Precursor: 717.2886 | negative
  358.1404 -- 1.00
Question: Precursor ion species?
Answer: [2M-H]-
Question: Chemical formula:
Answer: C18H21N3O5
Question: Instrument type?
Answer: Bruker timsTOF Pro 2
Question: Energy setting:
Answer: 20 eV
Question: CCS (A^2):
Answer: 254.0
